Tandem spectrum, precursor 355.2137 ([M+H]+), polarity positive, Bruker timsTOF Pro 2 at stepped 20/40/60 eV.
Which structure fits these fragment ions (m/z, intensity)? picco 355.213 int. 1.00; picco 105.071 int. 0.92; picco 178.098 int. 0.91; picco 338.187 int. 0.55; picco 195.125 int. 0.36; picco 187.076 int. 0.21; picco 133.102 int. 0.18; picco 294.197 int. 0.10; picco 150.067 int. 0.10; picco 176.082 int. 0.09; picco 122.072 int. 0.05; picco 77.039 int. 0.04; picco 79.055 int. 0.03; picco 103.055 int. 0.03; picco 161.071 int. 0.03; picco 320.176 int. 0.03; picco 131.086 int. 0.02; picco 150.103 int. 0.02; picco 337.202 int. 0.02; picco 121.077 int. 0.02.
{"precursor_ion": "C20H27N4O2+", "fragments": "338.187 C20H24N3O2+; 195.125 C9H15N4O+; 178.098 C9H12N3O+; 133.102 C10H13+; 105.071 C8H9+", "neutral_losses": "H3N (ammonia) to 338.187", "formula": "C20H26N4O2", "smiles": "Cc1ccccc1CC(C)C(=O)N1CCC(c2nc(C(N)=O)c[nH]2)CC1"}
